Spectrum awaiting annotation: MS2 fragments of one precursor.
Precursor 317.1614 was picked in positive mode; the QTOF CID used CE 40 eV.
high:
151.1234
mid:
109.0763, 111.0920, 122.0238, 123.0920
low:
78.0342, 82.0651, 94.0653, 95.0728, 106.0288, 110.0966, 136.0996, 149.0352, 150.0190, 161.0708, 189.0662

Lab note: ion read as [M+H]+, so M = 317.1614 - 1.0073 = 316.1541 Da.
Candidate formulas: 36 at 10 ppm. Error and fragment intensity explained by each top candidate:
C13H21FN4O4 -1.8 ppm, 96%
C16H20N4O3 +1.8 ppm, 99%
C14H25N2O4P -3.4 ppm, 96%
C10H21N8O2P +5.1 ppm, 97%
C9H17FN10O2 +6.7 ppm, 99%
Parsimony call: C16H20N4O3 (+1.8 ppm, RDBE 9) beats C9H17FN10O2, which covers the fragments equally but needs more heteroatom kinds.
Annotated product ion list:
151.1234 C9H15N2+, loss of C7H6N2O3
123.0920 C7H11N2+, loss of C9H10N2O3
122.0238 C6H4NO2+, loss of C10H17N3O
111.0920 C6H11N2+, loss of C10H10N2O3
109.0763 C6H9N2+, loss of C10H12N2O3
Pieces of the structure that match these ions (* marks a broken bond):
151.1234 *C(CC)c1c(C)nn(C)c1C
123.0920 *C(*)c1c(C)nn(C)c1C
122.0238 *c1cccc(C(=O)O)n1
111.0920 *c1c(C)nn(C)c1C
Confirmed: CCC(NC(=O)c1cccc(C(=O)O)n1)c1c(C)nn(C)c1C (C16H20N4O3).
